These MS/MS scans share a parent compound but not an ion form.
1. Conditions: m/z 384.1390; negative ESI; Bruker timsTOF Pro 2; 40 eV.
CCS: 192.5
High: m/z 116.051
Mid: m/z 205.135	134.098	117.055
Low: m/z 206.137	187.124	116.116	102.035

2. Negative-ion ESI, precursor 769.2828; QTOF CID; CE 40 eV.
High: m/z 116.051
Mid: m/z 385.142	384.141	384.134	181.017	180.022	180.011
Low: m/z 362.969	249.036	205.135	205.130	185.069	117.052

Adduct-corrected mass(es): 385.1463 from 384.1390 as [M-H]-; 385.1450 from 769.2828 as [2M-H]-.
Question: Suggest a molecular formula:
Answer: C20H23N3O3S
Question: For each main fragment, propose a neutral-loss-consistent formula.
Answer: from the [2M-H]- precursor, 180.011 C8H6NO2S-, 116.051 C8H6N-
Question: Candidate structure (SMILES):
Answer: C(#N)c1ccc(CS(=O)(=O)N(C)CC(=O)Nc2c(C)cc(C)cc2C)cc1
